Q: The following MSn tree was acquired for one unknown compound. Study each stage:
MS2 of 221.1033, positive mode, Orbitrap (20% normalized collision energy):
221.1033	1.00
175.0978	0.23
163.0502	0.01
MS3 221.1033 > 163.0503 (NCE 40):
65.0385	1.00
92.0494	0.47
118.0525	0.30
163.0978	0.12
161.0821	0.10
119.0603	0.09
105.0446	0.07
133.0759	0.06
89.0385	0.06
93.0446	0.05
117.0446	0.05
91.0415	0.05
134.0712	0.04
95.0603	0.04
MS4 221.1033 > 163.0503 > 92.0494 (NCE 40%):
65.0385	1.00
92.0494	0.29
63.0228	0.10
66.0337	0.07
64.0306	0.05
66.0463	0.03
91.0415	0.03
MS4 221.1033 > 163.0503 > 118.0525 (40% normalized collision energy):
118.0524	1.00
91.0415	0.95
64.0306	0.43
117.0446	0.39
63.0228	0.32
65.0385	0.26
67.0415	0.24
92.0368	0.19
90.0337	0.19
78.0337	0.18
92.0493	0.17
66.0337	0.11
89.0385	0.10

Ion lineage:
C10H13N4O2+ -(C2H6N2)-> C8H7N2O2+ -(CHO2)-> C7H6N2+
adduct: [M+H]+
formula: C10H12N4O2
smiles: Cc1nn(C)cc1-c1ccn(CC(=O)O)n1
